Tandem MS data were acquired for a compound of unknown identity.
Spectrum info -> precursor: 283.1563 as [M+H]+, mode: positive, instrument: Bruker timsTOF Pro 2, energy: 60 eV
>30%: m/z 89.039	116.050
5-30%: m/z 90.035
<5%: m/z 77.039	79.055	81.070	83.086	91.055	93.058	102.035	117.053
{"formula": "C16H18N4O", "smiles": "N#Cc1cccc(CNc2nnc(C3CCCCC3)o2)c1", "name": "3-{[(5-cyclohexyl-1,3,4-oxadiazol-2-yl)amino]methyl}benzonitrile"}
